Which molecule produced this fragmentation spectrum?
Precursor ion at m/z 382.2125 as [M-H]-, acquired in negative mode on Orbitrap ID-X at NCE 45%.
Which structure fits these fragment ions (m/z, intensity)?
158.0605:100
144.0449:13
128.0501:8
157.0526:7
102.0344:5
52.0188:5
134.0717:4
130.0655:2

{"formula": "C22H29N3O3", "smiles": "O=C(Cn1ccc(=O)c2ccccc21)NCC1(N2CCOCC2)CCCCC1"}
